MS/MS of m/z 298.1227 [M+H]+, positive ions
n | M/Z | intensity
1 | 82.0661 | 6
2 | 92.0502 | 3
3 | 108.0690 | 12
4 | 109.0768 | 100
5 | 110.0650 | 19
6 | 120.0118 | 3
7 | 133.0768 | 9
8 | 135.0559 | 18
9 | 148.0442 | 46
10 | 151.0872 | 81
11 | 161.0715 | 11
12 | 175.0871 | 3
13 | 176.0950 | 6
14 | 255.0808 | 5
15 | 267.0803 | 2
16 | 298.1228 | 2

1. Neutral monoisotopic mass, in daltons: 297.1147
2. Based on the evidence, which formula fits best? C13H19N3O3S
3. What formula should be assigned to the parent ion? C13H20N3O3S+
4. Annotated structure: Cc1ncccc1NC(=O)CC1CS(=O)(=O)CCN1C
5. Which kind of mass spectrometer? Bruker timsTOF Pro 2
6. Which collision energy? 40 eV
